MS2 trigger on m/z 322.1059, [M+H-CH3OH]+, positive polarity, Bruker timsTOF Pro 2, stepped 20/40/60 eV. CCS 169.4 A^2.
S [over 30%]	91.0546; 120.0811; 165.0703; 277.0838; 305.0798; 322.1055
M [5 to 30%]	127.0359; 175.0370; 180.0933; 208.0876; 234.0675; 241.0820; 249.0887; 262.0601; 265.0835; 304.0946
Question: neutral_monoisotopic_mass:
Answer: 353.1239
Question: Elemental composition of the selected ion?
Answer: C17H15F3NO2+
Question: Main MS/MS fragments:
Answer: 305.0798 C17H12F3O2+; 175.0370 C8H6F3O+; 127.0359 C7H5F2+; 120.0811 C8H10N+; 91.0546 C7H7+
Question: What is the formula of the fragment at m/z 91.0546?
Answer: C7H7+
Question: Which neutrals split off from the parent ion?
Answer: H3N (ammonia) to 305.0798
Question: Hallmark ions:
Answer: 91.0546 = benzyl/tropylium
Question: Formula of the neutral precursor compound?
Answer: C18H18F3NO3
Question: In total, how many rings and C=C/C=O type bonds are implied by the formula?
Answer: 9
Question: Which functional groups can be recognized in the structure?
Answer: amide; methoxy; benzene ring; trifluoromethyl
Question: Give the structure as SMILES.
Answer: COCc1cccc(CNC(=O)COc2ccc(C(F)(F)F)cc2)c1
